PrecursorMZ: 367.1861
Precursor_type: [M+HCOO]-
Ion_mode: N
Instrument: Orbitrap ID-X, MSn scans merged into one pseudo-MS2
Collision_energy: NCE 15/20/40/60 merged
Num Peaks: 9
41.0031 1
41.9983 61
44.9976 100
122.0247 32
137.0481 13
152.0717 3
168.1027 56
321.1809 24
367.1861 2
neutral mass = 322.1893
candidate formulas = C18H27FN2S (0.0 ppm), C16H29F2O2P (+1.8 ppm), C15H28F2N2OS (-3.6 ppm), C13H22N8O2 (+4.1 ppm), C17H26N2O4 (-4.2 ppm); 11 CHNOPSFCl formulas within 5 ppm
formula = C17H26N2O4
fragments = 321.1809 C17H25N2O4-, 168.1027 C9H14NO2-, 41.9983 CNO-
neutral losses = CH2O2 (formic acid from the adduct) to 321.1809
rdbe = 6
smiles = COc1ccc(NC(=O)NCC(O)C2CCCCC2)c(OC)c1
